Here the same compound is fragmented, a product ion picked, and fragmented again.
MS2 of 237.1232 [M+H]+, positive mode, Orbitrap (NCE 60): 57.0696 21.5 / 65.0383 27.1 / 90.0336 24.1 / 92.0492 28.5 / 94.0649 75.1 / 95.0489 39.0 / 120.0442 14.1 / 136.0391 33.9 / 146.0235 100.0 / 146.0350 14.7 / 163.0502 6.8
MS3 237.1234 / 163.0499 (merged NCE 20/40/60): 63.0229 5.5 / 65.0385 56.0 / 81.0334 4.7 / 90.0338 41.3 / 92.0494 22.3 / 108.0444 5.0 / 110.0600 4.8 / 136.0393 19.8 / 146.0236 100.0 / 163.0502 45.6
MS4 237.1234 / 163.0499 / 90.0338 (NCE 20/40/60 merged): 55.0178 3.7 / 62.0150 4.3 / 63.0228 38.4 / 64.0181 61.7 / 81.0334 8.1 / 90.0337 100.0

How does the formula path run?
C12H17N2O3+, minus C4H10O gives C8H7N2O2+, minus C2H3NO2 gives C6H4N+
1. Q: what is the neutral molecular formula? C12H16N2O3
2. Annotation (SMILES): O=C(Nc1cccc(C(=O)O)c1)NC(C)(C)C
